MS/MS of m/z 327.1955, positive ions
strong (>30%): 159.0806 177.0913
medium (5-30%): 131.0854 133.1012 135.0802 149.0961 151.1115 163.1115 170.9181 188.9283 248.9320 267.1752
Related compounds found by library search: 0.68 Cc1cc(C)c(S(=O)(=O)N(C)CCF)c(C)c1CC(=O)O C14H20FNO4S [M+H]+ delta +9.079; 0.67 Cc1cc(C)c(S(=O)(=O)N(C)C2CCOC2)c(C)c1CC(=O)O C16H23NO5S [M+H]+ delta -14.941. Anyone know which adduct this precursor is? [M+H]+. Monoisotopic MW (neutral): 326.1882. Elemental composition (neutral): C21H26O3. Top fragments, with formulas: 177.0913 C11H13O2+; 163.1115 C11H15O+; 159.0806 C11H11O+; 151.1115 C10H15O+; 149.0961 C10H13O+; 135.0802 C9H11O+; 133.1012 C10H13+; 131.0854 C10H11+. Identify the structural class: Retinoids. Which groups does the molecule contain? carboxylic acid; methoxy; benzene ring. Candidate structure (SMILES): COc1cc(C)c(C=CC(C)=CC=CC(C)=CC(=O)O)c(C)c1C. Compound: Acitretin. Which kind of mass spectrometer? Orbitrap ID-X. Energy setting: NCE 20.
